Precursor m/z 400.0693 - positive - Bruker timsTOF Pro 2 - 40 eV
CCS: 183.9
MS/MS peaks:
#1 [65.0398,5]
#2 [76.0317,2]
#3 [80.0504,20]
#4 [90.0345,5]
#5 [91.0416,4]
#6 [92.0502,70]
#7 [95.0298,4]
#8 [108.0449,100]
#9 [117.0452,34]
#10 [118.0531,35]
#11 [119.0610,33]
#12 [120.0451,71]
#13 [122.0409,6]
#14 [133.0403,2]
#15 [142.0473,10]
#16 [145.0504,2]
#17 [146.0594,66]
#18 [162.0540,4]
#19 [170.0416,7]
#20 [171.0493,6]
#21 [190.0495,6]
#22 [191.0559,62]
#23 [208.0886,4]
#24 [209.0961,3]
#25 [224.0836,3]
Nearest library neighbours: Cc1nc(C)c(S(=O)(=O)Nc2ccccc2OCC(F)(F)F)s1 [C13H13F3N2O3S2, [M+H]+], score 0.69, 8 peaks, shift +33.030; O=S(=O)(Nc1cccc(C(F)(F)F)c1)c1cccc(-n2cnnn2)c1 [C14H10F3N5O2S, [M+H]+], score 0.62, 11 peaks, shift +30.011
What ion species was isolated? [M+H]+
Monoisotopic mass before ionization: 399.0613
Formula: C15H12F3N5O3S
Canonical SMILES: O=S(=O)(Nc1ccccc1OCC(F)(F)F)c1cccc(-n2cnnn2)c1
